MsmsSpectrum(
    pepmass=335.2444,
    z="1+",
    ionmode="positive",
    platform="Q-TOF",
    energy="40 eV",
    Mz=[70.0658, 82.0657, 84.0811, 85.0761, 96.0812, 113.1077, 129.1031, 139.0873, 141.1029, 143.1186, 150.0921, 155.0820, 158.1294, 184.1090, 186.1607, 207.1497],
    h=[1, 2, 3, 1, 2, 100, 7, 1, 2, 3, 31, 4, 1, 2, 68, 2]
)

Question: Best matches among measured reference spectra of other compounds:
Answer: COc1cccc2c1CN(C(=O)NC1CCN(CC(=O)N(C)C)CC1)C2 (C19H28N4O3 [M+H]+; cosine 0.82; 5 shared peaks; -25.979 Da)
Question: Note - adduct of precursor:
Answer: [M+H]+
Question: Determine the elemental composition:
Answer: C18H30N4O2
Question: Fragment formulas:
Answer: 186.1607 C9H20N3O+; 150.0921 C9H12NO+; 113.1077 C6H13N2+
Question: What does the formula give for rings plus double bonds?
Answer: 6
Question: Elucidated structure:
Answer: CCNC(=O)CN1CCCN(C(=O)c2cc(CC(C)C)c[nH]2)CC1
